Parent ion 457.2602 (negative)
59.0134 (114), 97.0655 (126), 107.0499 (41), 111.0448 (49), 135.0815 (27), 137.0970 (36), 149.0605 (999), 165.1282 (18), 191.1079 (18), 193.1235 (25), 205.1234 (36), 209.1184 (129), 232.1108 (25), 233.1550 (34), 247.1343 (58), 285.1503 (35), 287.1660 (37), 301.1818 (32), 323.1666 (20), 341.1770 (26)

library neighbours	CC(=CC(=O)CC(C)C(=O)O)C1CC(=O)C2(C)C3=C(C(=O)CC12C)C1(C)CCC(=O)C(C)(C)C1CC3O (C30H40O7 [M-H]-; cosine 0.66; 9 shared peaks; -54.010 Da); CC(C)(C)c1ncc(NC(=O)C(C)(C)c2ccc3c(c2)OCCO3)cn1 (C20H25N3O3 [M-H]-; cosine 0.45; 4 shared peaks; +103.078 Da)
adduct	[M-H]-
candidate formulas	C27H38O6 (+1.4 ppm), C25H43FO2S2 (-3.0 ppm), C23H37F3N4S (-3.5 ppm); 54 CHNOPSFCl formulas within 5 ppm
formula	C27H38O6
fragments	287.1660 C18H23O3-; 247.1343 C15H19O3-; 209.1184 C12H17O3-; 149.0605 C9H9O2-; 111.0448 C6H7O2-; 107.0499 C7H7O-; 97.0655 C6H9O-; 59.0134 C2H3O2-
np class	Terpenoids; Triterpenoids
groups	carboxylic acid; ketone; alcohol; steroid-type tetracycle
smiles	CC(CCC(=O)O)C1CC(=O)C2(C)C3=C(C(=O)CC12C)C1(C)CCC(=O)C(C)(C)C1CC3O
name	lucidenic acid A
main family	Ganodermataceae
instrument	Orbitrap ID-X
collision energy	NCE 60%
